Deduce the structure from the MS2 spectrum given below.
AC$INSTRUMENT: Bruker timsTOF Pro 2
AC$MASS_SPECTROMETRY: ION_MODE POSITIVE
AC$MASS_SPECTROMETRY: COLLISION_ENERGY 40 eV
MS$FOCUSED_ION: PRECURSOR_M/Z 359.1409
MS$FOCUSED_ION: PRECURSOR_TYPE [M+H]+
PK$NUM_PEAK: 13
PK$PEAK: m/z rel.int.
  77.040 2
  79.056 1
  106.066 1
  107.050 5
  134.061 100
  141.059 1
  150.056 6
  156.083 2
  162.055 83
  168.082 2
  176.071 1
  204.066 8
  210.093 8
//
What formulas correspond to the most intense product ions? 210.093 C11H13FNO2+, 162.055 C9H8NO2+
Identify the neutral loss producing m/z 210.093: C8H7NO2
Formula: C19H19FN2O4
Propose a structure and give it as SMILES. COc1ccc(N(C)C(=O)CCN2C(=O)COc3ccccc32)cc1F
What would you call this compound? N-(3-fluoro-4-methoxyphenyl)-N-methyl-3-(3-oxo-3,4-dihydro-2H-1,4-benzoxazin-4-yl)propanamide
